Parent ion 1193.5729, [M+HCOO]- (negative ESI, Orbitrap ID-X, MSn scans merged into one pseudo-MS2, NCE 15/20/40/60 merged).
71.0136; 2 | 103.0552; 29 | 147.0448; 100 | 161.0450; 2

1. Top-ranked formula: C59H88O22
2. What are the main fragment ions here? 147.0448 C9H7O2-, 103.0552 C8H7-
3. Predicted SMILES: COC1CC(OC2CCC3(C)C(=CCC4C3C(OC(C)=O)C(OC(=O)C=Cc3ccccc3)C3(C)C(C(C)O)CCC43O)C2)OC(C)C1OC1CC(OC)C(OC2OC(C)C(OC3OC(CO)C(O)C(O)C3O)C(OC)C2O)C(C)O1
